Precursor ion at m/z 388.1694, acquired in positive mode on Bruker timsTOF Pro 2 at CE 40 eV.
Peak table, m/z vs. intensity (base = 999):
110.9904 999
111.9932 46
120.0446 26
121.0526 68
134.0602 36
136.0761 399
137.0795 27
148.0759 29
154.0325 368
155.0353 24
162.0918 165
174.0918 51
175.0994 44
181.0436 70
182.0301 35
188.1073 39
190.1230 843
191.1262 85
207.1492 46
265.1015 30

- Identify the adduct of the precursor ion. [M+H]+
- Which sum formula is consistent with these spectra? C20H25N3O3S
- Give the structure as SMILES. s1cccc1C(=O)NC(C)C(=O)NC1CCN(c2ccccc2OC)CC1
